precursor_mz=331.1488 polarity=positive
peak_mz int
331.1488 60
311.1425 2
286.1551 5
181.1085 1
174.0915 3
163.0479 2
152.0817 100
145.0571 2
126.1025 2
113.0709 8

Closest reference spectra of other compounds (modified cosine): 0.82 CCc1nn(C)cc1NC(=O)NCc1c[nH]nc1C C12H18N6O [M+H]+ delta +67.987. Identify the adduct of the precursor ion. [M+H]+. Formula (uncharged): C13H17F3N6O. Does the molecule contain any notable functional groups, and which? urea, pyrazole, trifluoromethyl. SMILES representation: n1c(C(F)(F)F)cc(CNC(=O)Nc2cn(C)nc2CC)n1C. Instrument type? Orbitrap ID-X. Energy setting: NCE 20.
